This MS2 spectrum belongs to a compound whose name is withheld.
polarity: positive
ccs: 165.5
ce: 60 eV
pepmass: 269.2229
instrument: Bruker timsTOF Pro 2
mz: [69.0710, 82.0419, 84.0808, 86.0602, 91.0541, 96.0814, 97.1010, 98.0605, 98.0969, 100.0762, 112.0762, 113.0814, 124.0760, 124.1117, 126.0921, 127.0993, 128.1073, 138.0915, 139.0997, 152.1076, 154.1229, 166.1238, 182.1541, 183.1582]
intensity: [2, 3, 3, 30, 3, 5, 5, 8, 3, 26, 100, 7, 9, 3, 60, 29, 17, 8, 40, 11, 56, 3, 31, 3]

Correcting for [M+H]+, the parent compound comes out at 269.2229 - 1.0073 = 268.2156 Da.
Formula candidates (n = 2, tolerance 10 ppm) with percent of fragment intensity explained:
C15H28N2O2 +2.0 ppm, 97%
C8H25FN8O +7.8 ppm, 19%
Fragment-based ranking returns C15H28N2O2; error = +2.0 ppm, RDBE = 3.
Product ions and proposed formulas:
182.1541 C11H20NO+, loss of morpholine (C4H9NO)
154.1229 C9H16NO+, loss of C6H13NO
139.0997 C8H13NO+, loss of C7H16NO
126.0921 C7H12NO+, loss of C8H17NO
112.0762 C6H10NO+, loss of C9H19NO
Substructure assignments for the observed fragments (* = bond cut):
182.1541 *CC(C)NC(=O)C(C)(C)C1CCC1
139.0997 *NC(=O)C(C)(C)C1CCC1
126.0921 *C(C)CN1CCOCC1
Conclusion: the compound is CC(CN1CCOCC1)NC(=O)C(C)(C)C1CCC1, formula C15H28N2O2.
